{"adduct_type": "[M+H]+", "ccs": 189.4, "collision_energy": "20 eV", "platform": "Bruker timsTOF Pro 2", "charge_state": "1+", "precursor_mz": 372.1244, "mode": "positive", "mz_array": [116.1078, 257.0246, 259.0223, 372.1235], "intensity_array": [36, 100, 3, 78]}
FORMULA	C17H23Cl2N3O2
RDBE	7
SMILES	CC(C)(O)C1CN(C(=O)NC2CCN(c3ccc(Cl)cc3Cl)C2)C1
NAME	N-[1-(2,4-dichlorophenyl)pyrrolidin-3-yl]-3-(2-hydroxypropan-2-yl)azetidine-1-carboxamide
